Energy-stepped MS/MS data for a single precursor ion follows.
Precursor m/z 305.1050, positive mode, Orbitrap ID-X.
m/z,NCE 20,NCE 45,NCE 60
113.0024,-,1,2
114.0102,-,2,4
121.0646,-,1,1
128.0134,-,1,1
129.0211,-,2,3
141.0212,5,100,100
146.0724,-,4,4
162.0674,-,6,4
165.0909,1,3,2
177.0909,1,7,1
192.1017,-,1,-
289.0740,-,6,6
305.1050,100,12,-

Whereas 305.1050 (C16H18ClN2O2+) is the most intense fragment under gentle conditions, 141.0212 (C6H6ClN2+) prevails under harsh ones.
Adduct:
[M+H]+
What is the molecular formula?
C16H17ClN2O2
Tentative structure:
COc1cc2c(cc1OC)CN(c1ccncc1Cl)CC2
